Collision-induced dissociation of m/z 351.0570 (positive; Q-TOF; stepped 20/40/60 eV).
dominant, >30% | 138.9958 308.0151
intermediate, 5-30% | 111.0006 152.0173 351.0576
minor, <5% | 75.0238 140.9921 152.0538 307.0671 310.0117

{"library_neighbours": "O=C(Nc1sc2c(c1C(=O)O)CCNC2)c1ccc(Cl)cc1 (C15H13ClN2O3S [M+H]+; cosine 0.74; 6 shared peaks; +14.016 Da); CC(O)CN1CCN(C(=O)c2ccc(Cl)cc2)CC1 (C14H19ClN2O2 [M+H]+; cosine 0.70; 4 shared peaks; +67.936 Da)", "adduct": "[M+H]+", "formula": "C16H15ClN2O3S", "groups": "carboxylic acid; amide; tertiary amine; benzene ring; thiophene; aryl chloride", "name": "2-(4-chlorobenzamido)-6-methyl-4H,5H,6H,7H-thieno[2,3-c]pyridine-3-carboxylic acid", "smiles": "CN1CCc2c(sc(NC(=O)c3ccc(Cl)cc3)c2C(=O)O)C1"}
